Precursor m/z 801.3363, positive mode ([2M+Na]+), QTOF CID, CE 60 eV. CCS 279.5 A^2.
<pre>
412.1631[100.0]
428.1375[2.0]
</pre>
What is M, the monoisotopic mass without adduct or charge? 389.1739. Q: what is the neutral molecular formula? C23H23N3O3.
